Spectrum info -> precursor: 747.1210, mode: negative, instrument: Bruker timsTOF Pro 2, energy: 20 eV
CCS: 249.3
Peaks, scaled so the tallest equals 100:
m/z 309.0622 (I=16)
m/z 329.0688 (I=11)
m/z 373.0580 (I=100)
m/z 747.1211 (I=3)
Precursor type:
[2M-H]-
Elemental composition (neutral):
C16H14ClF3N2O3
IHD?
9
Which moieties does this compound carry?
carboxylic acid, amide, benzene ring, indole, pyrrolidine, trifluoromethyl, aryl chloride
Annotation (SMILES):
O=C(Cn1ccc2ccc(Cl)cc21)N1CCC(C(=O)O)(C(F)(F)F)C1
